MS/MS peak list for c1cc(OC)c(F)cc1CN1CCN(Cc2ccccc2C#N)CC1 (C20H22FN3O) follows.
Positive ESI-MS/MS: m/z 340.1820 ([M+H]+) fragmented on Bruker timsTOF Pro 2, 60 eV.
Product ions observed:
139.0560|100 124.0323|8 109.0450|9 105.0338|20 96.0372|13 95.0294|2 91.0541|6 83.0291|2
77.0387|33
CCS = 180.4
